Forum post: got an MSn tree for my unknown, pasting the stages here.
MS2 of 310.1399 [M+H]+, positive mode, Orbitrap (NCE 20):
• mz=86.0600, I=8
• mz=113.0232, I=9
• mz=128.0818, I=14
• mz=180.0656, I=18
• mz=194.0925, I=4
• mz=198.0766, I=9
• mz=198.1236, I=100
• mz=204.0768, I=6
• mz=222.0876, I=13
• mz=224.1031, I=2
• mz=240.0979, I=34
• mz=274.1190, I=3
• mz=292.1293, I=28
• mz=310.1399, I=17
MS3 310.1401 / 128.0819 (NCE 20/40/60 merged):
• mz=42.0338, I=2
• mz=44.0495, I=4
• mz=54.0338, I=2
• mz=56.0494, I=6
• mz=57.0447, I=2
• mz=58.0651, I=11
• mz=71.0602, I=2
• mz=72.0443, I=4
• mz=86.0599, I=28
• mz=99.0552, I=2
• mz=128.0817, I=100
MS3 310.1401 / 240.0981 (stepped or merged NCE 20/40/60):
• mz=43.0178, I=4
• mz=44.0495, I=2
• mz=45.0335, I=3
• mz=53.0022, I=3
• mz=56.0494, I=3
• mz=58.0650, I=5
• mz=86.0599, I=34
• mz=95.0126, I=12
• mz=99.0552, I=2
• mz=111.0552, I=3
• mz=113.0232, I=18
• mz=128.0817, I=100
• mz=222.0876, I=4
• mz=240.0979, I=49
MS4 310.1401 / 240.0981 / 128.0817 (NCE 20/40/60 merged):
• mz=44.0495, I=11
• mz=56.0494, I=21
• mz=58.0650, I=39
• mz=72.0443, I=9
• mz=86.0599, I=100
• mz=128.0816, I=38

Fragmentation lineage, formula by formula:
C14H20N3O5+, minus C9H10O4 gives C5H10N3O+
C14H20N3O5+, minus C4H6O gives C10H14N3O4+, minus C5H4O3 gives C5H10N3O+
Question: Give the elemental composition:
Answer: C14H19N3O5
Question: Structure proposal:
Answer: o1nc(C2CN(C(=O)C3(C(=O)O)CC3)CCO2)nc1C(C)C
